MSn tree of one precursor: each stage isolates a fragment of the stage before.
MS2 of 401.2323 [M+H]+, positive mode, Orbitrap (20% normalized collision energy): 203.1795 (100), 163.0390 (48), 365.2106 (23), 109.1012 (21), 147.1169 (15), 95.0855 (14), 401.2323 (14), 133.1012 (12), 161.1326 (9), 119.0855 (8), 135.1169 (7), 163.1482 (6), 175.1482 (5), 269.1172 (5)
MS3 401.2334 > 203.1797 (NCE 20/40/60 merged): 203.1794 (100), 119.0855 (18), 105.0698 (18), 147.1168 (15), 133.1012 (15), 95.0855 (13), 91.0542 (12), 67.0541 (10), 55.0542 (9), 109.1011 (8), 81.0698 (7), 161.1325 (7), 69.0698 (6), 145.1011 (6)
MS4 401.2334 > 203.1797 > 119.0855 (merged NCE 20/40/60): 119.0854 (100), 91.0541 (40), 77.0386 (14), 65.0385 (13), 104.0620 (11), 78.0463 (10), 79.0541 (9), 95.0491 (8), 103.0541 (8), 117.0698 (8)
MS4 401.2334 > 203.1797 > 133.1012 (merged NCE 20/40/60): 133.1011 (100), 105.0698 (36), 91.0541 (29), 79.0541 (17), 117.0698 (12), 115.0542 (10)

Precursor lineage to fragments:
C24H33O5+ -(C9H10O5)-> C15H23+ -(C6H12)-> C9H11+
C24H33O5+ -(C9H10O5)-> C15H23+ -(C5H10)-> C10H13+
{"formula": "C24H32O5", "class": "Phenylpropanoids and polyketides > Coumarins and derivatives", "np_class": "Shikimates and Phenylpropanoids > Coumarins", "smiles": "CC1(O)CCC2C(C)(C)C(O)CCC2(C)C1COc1ccc2ccc(=O)oc2c1", "name": "7-[(2,6-dihydroxy-2,5,5,8a-tetramethyl-3,4,4a,6,7,8-hexahydro-1H-naphthalen-1-yl)methoxy]chromen-2-one", "reported_from": "Ferula assa-foetida, Ferula sinaica, Ferula sinkiangensis and others"}
